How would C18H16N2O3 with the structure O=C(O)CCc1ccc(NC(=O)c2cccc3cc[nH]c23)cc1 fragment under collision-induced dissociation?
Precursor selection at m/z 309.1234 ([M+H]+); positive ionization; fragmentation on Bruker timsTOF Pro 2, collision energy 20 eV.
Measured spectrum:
High (over 30%)	144.0450 [C9H6NO+]
Mid (5 to 30%)	118.0656 [C8H8N+]; 249.1026 [C16H13N2O+]; 309.1239 [C18H17N2O3+]
Low (up to 5%)	116.0501 [C8H6N+]
